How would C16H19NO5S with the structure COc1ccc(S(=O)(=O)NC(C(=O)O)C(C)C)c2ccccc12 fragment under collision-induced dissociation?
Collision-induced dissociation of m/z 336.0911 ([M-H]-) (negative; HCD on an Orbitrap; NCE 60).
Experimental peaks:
63.9619; 7 (O2S-) / 142.0418; 100 (C10H6O-) / 143.0496; 76 (C10H7O-) / 145.0289; 38 / 157.0526; 31 / 157.0660; 6 (C11H9O-) / 158.0367; 15 / 159.0445; 3 / 173.0238; 4 / 221.0147; 9 (C10H7NO3S-) / 236.0381; 4 (C11H10NO3S-)
